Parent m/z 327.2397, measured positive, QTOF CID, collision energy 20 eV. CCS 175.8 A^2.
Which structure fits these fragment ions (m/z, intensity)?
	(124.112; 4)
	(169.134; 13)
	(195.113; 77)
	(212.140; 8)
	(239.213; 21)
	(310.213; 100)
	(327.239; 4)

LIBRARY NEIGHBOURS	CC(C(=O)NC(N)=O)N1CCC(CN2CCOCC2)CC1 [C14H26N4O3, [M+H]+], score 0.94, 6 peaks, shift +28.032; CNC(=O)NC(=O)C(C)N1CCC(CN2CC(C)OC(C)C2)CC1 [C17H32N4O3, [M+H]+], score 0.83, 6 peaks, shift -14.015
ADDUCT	[M+H]+
CANDIDATE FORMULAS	C9H30N10OS (-0.2 ppm), C16H30N4O3 (+1.9 ppm), C14H32F2N4S (+2.6 ppm), C16H30F4N2 (-6.4 ppm), C14H29F3N4O (+9.4 ppm); 12 CHNOPSFCl formulas within 10 ppm
FORMULA	C16H30N4O3
NEUTRAL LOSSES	H3N (ammonia) to 310.213
SMILES	C1(C)CN(CC2CCN(C(C)C(=O)NC(N)=O)CC2)CC(C)O1
